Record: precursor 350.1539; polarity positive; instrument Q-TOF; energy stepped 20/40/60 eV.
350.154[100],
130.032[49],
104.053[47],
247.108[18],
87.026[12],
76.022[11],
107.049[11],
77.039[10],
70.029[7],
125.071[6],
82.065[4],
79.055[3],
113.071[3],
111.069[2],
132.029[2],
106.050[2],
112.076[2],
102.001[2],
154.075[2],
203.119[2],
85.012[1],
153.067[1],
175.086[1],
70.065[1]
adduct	[M+H]+
candidate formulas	C17H23N3O3S (+1.7 ppm), C13H27F3NO2PS (+4.0 ppm), C17H23F4NS (-6.0 ppm); 63 CHNOPSFCl formulas within 10 ppm
formula	C17H23N3O3S
precursor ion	C17H24N3O3S+
fragments	247.108 C13H15N2O3+; 130.032 C5H8NOS+; 104.053 C4H10NS+
diagnostic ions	77.039 = phenyl
rdbe	8
smiles	O=C(COc1ccccc1)N1CCC(NC(=O)N2CCSCC2)C1
